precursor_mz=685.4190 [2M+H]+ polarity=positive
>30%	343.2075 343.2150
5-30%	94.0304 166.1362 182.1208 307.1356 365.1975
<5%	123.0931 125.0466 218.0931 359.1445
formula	C19H26N4O2
groups	amide, pyridine, pyrrolidine, pyrazole
smiles	CC(C)Cc1cc(C(=O)N2CCC(Cc3cnn(C)c3)C2)cc(O)n1
instrument	Bruker timsTOF Pro 2
collision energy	60 eV
ccs	260.4
